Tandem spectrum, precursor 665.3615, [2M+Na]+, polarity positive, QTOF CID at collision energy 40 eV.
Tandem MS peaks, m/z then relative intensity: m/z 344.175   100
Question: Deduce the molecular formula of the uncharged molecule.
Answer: C17H24FN3O2
Question: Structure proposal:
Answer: C(NC(=O)NCC(=O)N1CCCC1)C(C)(C)c1cccc(F)c1
